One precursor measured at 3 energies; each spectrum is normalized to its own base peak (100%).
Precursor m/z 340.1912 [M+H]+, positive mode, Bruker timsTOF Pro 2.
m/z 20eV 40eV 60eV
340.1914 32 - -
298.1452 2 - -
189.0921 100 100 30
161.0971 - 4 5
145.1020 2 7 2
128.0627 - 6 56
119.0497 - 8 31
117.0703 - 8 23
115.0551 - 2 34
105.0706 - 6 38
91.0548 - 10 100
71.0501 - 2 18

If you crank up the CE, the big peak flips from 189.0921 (C12H13O2+) to 91.0548 (C7H7+).
Q: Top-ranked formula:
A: C21H25NO3
Q: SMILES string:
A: CC(C)c1ccc(O)c(NC(=O)c2cccc(C3CCCOC3)c2)c1
Q: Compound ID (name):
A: N-[2-hydroxy-5-(propan-2-yl)phenyl]-3-(oxan-3-yl)benzamide
